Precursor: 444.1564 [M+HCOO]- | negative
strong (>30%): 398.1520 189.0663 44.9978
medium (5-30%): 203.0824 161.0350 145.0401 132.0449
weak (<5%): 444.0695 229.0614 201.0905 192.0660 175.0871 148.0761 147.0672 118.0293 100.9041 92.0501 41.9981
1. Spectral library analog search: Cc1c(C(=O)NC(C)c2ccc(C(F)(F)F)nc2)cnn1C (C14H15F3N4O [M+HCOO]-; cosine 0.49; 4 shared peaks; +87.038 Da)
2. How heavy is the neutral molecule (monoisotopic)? 399.1594
3. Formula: C21H22FN3O4
4. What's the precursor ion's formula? C22H23FN3O6-
5. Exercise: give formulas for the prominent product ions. 398.1520 C21H21FN3O4-, 189.0663 C10H9N2O2-, 161.0350 C8H5N2O2-
6. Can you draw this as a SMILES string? CCn1c(=O)c2ccccc2n(CC(=O)NC(C)c2cc(F)ccc2OC)c1=O
7. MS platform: Orbitrap ID-X
8. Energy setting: NCE 15/20/60 merged
